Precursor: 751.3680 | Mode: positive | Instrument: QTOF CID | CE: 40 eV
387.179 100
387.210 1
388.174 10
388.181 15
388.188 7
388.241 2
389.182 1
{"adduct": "[2M+Na]+", "formula": "C21H24N4O2", "fragments": "387.179 C21H24N4NaO2+"}
